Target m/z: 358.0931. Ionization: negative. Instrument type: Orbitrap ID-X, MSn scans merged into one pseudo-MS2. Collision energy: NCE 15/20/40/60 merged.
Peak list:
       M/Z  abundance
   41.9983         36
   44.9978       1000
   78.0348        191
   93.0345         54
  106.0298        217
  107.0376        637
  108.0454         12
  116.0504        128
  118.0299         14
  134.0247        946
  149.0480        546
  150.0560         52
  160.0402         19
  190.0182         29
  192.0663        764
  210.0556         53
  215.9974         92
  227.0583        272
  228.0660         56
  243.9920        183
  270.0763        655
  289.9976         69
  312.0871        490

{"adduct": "[M+HCOO]-", "formula": "C17H15NO5", "precursor_ion": "C18H16NO7-", "fragments": "270.0763 C15H12NO4-; 192.0663 C10H10NO3-; 134.0247 C7H4NO2-; 107.0376 C6H5NO-; 44.9978 CHO2-", "name": "Parcetasal", "smiles": "CC(=O)Nc1ccc(OC2(C)OC(=O)c3ccccc3O2)cc1"}
